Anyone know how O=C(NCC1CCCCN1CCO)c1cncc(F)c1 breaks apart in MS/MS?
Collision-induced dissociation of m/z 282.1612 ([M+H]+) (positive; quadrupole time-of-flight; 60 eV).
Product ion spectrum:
strong, 30-100%: 96.025 [C5H3FN+] | medium, 5-30%: 76.018 [C5H2N+] 124.020 [C6H3FNO+] 79.054 [C6H7+] 81.070 [C6H9+] 128.108 [C7H14NO+] 77.039 88.076 [C4H10NO+] | weak, 0-5%: 84.081 [C5H10N+] 100.076 [C5H10NO+] 82.065 [C5H8N+] 98.096 [C6H12N+]
Collision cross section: 166.1
